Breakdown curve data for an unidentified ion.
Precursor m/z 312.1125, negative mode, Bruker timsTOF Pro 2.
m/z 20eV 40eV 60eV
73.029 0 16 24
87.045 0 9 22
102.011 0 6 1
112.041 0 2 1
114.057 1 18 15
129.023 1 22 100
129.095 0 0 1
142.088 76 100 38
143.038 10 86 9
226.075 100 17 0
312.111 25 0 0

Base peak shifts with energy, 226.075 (C10H13ClN3O-) first, then 129.023 (C5H6ClN2-) at the top of the ramp.
adduct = [M-H]-
fragments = 226.075 C10H13ClN3O-; 143.038 C6H8ClN2-; 142.088 C7H12NO2-; 129.023 C5H6ClN2-; 114.057 C5H8NO2-; 87.045 C4H7O2-; 73.029 C3H5O2-
formula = C14H20ClN3O3
smiles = Cc1nn(CC(=O)N(CC(C)C(=O)O)C2CC2)c(C)c1Cl
